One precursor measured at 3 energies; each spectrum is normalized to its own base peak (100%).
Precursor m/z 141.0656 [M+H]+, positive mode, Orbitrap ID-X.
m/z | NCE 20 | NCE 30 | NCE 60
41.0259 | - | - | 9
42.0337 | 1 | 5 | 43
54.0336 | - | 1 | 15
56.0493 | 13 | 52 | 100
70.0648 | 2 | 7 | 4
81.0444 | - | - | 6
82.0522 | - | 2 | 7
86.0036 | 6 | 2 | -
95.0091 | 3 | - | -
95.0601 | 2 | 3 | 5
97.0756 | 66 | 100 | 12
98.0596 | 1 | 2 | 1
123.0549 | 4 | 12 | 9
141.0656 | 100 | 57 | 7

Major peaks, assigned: 123.0549 C6H7N2O+; 97.0756 C5H9N2+
Molecular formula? C6H8N2O2
Any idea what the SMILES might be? Cc1c(C(=O)O)cnn1C
What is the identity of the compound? 1,5-Dimethyl-1H-pyrazole-4-carboxylic acid
